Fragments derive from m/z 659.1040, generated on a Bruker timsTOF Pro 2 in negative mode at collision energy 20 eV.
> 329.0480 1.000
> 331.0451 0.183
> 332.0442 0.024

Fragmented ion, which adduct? [2M-H]-. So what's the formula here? C12H15ClN4O3S. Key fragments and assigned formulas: 329.0480 C12H14ClN4O3S-.
